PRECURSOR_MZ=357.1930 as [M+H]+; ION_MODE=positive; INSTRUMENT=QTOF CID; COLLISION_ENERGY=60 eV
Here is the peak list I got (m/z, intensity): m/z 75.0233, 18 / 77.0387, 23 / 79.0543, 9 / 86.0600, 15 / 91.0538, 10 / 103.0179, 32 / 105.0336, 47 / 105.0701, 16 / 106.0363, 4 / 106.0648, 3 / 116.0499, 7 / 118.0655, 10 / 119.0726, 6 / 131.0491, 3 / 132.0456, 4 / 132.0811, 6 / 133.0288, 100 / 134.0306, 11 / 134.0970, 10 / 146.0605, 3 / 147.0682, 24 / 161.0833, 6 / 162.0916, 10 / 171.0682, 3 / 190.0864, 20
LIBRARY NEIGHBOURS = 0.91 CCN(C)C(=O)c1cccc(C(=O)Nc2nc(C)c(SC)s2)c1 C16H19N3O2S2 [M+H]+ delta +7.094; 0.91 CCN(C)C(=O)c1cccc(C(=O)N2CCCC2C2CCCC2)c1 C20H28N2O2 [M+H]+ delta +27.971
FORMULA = C19H24N4O3
FRAGMENTS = 190.0864 C11H12NO2+, 134.0970 C9H12N+, 133.0288 C8H5O2+, 105.0336 C7H5O+, 103.0179 C7H3O+, 86.0600 C4H8NO+, 77.0387 C6H5+, 75.0233 C6H3+
GROUPS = amide, benzene ring, piperidine
SMILES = CCN(C)C(=O)c1cccc(C(=O)N2CCC(c3nc(C)no3)CC2)c1
NAME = N-ethyl-N-methyl-3-[4-(3-methyl-1,2,4-oxadiazol-5-yl)piperidine-1-carbonyl]benzamide
